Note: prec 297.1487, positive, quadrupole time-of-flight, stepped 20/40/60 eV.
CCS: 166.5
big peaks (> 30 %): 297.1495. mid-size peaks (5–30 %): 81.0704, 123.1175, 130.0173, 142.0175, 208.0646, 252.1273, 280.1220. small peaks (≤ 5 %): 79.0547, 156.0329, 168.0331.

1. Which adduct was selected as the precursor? [M+H]+
2. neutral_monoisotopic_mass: 296.1404
3. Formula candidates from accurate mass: C10H22FN4O3P (+0.2 ppm), C14H21ClN4O (+3.5 ppm), C11H25ClN4OS (-7.9 ppm); 29 CHNOPSFCl formulas within 10 ppm
4. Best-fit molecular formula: C14H21ClN4O
5. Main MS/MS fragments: 280.1220 C14H19ClN3O+; 252.1273 C13H19ClN3+; 208.0646 C10H11ClN3+; 142.0175 C5H5ClN3+; 130.0173 C4H5ClN3+
6. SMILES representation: CC(C)(CC1CCCN(c2ncncc2Cl)C1)C(N)=O
7. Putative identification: 3-[1-(5-chloropyrimidin-4-yl)piperidin-3-yl]-2,2-dimethylpropanamide
